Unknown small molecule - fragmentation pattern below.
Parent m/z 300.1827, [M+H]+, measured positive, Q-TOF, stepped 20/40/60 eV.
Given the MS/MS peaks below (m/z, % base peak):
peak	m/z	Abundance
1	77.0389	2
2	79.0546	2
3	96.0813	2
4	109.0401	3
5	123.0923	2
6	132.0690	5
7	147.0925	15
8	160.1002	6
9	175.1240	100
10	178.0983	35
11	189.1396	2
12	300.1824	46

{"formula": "C16H21N5O", "groups": "methoxy, pyrrolidine, imidazole, pyrimidine", "smiles": "COc1ccnc(N2CCCC2c2nc3c([nH]2)CCCC3)n1"}
